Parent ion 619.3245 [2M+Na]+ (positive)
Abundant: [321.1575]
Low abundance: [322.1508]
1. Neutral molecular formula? C18H22N2O2
2. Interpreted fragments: 321.1575 C18H22N2NaO2+
3. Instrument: Bruker timsTOF Pro 2
4. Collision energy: 20/40/60 eV combined
5. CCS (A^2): 245.0
